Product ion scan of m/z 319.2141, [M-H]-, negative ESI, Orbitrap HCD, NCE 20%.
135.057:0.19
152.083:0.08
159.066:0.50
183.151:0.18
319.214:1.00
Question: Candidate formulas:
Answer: C17H28N4O2 (+0.5 ppm), C10H28N10S (-1.7 ppm), C17H36OS2 (+1.9 ppm), C14H29FN4O3 (-3.1 ppm), C16H32O6 (+4.6 ppm); 7 CHNOPSFCl formulas within 5 ppm
Question: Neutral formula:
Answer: C17H28N4O2
Question: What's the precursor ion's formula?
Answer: C17H27N4O2-
Question: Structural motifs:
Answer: amide, piperidine, pyrazole
Question: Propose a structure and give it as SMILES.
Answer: Cc1n[nH]c(C)c1CC(=O)N1CCC(C(=O)NCC(C)C)CC1
